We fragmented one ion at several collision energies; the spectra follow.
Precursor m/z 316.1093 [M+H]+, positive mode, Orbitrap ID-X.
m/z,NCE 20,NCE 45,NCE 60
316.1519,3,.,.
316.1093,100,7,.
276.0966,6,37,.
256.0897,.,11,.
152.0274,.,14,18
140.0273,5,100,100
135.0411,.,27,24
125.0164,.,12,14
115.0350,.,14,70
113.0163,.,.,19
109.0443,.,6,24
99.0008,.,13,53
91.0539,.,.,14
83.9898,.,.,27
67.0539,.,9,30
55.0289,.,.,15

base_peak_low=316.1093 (C14H17F3N3S+); base_peak_high=140.0273 (C5H6N3S+)
Question: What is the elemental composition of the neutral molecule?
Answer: C14H16F3N3S
Question: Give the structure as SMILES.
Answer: Cc1nsc(N2CCC(C(F)(F)F)C3(CCC3)C2)c1C#N
